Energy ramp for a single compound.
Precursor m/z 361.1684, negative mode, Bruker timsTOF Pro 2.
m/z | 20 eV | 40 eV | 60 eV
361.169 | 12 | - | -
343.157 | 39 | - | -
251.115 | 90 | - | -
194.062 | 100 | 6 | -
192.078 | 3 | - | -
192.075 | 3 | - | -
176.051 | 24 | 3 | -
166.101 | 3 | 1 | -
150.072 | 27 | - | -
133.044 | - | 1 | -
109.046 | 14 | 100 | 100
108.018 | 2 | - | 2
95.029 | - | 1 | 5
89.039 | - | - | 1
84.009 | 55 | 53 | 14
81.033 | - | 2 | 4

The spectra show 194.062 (C10H9FNO2-) as the strongest signal at low energy, with 109.046 (C7H6F-) taking its place at high energy.
Q: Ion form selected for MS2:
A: [M-H]-
Q: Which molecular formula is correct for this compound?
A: C18H23FN4O3
Q: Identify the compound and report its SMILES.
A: O=C(NCC(O)Cc1cccc(F)c1)Nc1cnn(CC2CCCO2)c1
